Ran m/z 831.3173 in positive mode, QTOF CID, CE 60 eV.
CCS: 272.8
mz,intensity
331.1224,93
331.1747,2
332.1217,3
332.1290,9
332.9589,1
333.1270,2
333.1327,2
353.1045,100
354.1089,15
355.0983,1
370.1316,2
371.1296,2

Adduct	[2M+Na]+
Formula	C18H24N6O3S
Fragments	353.1045 C16H18N4NaO2S+; 331.1224 C16H19N4O2S+
Groups	amide; imide; urea; thioether; benzene ring; morpholine
Smiles	CCc1ccccc1-n1c(SCC(=O)NC(=O)NC)nnc1N1CCOCC1
